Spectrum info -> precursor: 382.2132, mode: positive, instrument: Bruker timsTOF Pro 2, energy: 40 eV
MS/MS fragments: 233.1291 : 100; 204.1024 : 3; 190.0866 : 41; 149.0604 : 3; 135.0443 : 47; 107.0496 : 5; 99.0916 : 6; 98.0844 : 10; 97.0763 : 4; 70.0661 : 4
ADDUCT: [M+H]+
FORMULA: C22H27N3O3
SMILES: C(C(=O)Nc1c(C)cccc1C)N1CCN(Cc2ccc(C(=O)O)cc2)CC1
